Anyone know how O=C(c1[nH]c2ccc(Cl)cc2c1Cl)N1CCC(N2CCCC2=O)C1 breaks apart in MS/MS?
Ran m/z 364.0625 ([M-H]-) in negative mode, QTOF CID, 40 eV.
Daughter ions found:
S (30-100%)	279.011 [C13H9Cl2N2O-] 364.064 [C17H16Cl2N3O2-]
M (5-30%)	84.046 [C4H6NO-] 182.964 [C8H3Cl2N-] 183.973 [C8H4Cl2N-]
W (0-5%)	243.033 [C13H8ClN2O-]
